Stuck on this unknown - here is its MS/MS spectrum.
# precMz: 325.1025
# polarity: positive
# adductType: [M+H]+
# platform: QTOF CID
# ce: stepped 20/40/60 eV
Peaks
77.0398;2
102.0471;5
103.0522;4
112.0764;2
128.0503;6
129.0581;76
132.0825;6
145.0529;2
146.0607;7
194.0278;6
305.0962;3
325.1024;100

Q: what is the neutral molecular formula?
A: C15H17FN2O3S
Q: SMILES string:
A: O=S(=O)(c1cccc2ncccc12)N1CCCC(F)(CO)C1
Q: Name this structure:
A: [3-fluoro-1-(quinoline-5-sulfonyl)piperidin-3-yl]methanol
